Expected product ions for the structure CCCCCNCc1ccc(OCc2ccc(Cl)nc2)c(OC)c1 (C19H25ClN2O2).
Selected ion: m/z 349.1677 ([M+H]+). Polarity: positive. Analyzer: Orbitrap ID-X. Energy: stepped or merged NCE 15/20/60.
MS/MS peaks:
**Low abundance [0-5%]** 98.9992
**Less abundant [5-30%]** 90.0334 [C6H4N+]
**Abundant [30-100%]** 262.0630 [C14H13ClNO2+], 126.0101 [C6H5ClN+]
